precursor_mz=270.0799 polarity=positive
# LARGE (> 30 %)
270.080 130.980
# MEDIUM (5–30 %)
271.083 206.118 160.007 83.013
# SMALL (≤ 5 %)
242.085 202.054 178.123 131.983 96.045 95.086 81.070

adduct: [M+H-H2O]+
candidate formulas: C10H11F2N5O3 (+0.7 ppm), C12H17NO5S (+1.5 ppm), C10H19F2NO2S2 (+2.3 ppm), C10H20ClFNO3P (-7.5 ppm); 35 CHNOPSFCl formulas within 10 ppm
formula: C12H17NO5S
smiles: O=C(O)C1CCCCC1CNS(=O)(=O)c1ccco1
name: rac-(1R,2S)-2-[(furan-2-sulfonamido)methyl]cyclohexane-1-carboxylic acid
instrument: Bruker timsTOF Pro 2
collision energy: 20 eV
ccs: 154.9
